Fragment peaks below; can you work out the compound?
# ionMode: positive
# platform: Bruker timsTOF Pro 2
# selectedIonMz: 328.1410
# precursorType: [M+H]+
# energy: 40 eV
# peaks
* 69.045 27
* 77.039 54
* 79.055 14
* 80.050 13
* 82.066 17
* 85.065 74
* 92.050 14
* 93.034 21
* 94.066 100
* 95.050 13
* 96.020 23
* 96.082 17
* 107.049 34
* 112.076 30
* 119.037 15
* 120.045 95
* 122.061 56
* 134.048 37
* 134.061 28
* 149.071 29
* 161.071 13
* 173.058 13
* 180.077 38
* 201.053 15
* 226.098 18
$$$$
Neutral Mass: 327.1331
Precursor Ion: C16H18N5O3+
Fragments: 149.071 C8H9N2O+; 134.048 C5H4N5+; 107.049 C7H7O+; 95.050 C6H7O+; 93.034 C6H5O+; 85.065 C5H9O+; 79.055 C6H7+; 77.039 C6H5+
Diagnostic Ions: 77.039 = phenyl
Formula: C16H17N5O3
Rdbe: 11
Groups: methoxy; benzene ring
Smiles: COc1ccccc1-c1noc(-c2cn(CC3(C)COC3)nn2)n1
